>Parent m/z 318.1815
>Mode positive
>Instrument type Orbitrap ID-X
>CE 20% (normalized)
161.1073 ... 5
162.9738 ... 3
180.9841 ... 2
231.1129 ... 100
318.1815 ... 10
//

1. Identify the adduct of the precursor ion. [M+H]+
2. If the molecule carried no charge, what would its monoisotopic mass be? 317.1739
3. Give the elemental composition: C17H23N3O3
4. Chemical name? 3,3-dimethyl-1-[3-(4-morpholinyl)-3-oxopropyl]-3,4-dihydro-2(1H)-quinoxalinone
5. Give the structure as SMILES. CC1(C)Nc2ccccc2N(CCC(=O)N2CCOCC2)C1=O
